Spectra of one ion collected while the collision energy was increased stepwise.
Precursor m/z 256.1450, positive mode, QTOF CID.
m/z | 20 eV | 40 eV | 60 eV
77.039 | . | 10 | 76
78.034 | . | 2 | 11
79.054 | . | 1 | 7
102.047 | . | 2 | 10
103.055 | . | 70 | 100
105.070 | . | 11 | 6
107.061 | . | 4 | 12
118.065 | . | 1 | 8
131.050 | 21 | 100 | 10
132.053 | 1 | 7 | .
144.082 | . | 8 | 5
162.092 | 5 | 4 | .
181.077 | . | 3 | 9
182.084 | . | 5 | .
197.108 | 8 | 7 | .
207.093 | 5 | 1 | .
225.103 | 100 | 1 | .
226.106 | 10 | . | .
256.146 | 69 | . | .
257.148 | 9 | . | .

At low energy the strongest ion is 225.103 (C14H13N2O+), but at high energy 103.055 (C8H7+) outgrows it.
1. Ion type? [M+H]+
2. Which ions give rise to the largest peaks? 225.103 C14H13N2O+, 131.050 C9H7O+, 107.061 C6H7N2+, 105.070 C8H9+, 103.055 C8H7+, 78.034 C5H4N+, 77.039 C6H5+
3. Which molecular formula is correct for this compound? C15H17N3O
4. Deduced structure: CNC(=O)c1cccc(CCNc2ccccn2)c1
